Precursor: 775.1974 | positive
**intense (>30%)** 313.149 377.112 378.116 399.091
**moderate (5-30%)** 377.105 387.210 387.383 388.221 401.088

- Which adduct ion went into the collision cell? [2M+Na]+
- Deduce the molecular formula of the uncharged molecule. C17H20N4O2S2
- Which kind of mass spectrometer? Bruker timsTOF Pro 2
- CE: 40 eV
- Collision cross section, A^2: 261.4
